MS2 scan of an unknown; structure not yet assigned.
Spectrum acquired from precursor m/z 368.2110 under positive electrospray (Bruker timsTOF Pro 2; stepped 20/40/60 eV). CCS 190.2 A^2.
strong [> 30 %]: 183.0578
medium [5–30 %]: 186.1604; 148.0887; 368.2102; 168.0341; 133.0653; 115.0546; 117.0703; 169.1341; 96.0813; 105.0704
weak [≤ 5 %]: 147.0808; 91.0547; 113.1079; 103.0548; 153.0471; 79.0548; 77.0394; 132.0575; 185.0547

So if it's [M+H]+, the molecule itself is 368.2110 - 1.0073 = 367.2037 Da.
formula_candidates=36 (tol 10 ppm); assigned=C19H30ClN3O2; error=+2.9 ppm; rdbe=6
Working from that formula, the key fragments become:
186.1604 C9H20N3O+, loss of C10H11ClO
183.0578 C10H12ClO+, loss of C9H19N3O
169.1341 C9H17N2O+, loss of C10H14ClNO
133.0653 C9H9O+, loss of C10H22ClN3O
117.0703 C9H9+, loss of C10H22ClN3O2
115.0546 C9H7+, loss of C10H24ClN3O2
96.0813 C6H10N+, loss of C13H21ClN2O2
Bond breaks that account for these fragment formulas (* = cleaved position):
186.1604 *NC1CCN(CC(=O)N(C)C)CC1
183.0578 *C(C)c1cc(C)c(OC)c(Cl)c1
169.1341 *C1CCN(CC(=O)N(C)C)CC1
96.0813 *CN1CCC(*)CC1
Record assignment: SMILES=COc1c(C)cc(C(C)NC2CCN(CC(=O)N(C)C)CC2)cc1Cl; formula=C19H30ClN3O2
